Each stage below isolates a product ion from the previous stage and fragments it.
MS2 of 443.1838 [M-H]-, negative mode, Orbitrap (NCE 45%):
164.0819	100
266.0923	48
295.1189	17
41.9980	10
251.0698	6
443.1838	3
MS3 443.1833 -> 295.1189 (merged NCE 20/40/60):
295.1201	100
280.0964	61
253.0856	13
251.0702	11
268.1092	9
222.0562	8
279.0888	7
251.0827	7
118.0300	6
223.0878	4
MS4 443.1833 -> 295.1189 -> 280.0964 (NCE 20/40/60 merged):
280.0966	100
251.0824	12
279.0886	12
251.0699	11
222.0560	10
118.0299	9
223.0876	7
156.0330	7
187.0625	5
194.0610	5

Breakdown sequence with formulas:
C24H23N6O3- -(C8H8N2O)-> C16H15N4O2- -(CH3)-> C15H12N4O2-
What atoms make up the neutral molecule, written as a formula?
C24H24N6O3
Structure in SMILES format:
COc1ccc(-c2cc3nc4c(c(=O)n3[nH]2)CN(C(=O)c2n[nH]c3c2CCCC3)CC4)cc1
